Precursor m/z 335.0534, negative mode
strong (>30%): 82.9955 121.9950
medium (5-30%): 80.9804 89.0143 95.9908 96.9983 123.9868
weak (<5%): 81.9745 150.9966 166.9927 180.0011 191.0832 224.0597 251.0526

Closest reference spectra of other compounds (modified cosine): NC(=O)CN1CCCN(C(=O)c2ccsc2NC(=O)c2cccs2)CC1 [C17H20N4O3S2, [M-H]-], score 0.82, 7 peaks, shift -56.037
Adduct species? [M-H]-
Neutral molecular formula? C15H16N2O3S2
Exercise: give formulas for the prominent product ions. 123.9868 C5H2NOS-, 121.9950 C5H2N2S-, 95.9908 C4H2NS-, 82.9955 C4H3S-, 80.9804 C4HS-
Structure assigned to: N-[(oxolan-2-yl)methyl]-2-(thiophene-2-amido)thiophene-3-carboxamide
Give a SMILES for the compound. s1ccc(C(=O)NCC2CCCO2)c1NC(=O)c1cccs1
MS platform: Bruker timsTOF Pro 2
CE: 60 eV
Collision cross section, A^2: 175.1
